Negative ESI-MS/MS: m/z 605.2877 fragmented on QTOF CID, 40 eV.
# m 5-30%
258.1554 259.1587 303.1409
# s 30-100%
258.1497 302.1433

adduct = [2M-H]-
formula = C17H21NO4
fragments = 258.1497 C16H20NO2-
smiles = O=C(CCC1CCCO1)Nc1ccc(C2CC2C(=O)O)cc1
